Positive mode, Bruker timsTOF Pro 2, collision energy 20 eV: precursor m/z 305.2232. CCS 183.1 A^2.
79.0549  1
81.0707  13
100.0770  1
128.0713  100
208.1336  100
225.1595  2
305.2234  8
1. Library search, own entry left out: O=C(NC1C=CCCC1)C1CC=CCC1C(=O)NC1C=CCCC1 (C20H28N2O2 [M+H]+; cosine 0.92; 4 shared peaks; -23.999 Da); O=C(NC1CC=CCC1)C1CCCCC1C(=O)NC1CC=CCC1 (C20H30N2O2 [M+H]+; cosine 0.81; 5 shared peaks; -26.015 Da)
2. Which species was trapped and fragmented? [M+H]+
3. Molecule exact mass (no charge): 304.2151
4. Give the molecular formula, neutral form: C18H28N2O2
5. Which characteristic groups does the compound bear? amide
6. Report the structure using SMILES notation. CC(C(=O)NC1C=CCCC1)C(C)C(=O)NC1C=CCCC1
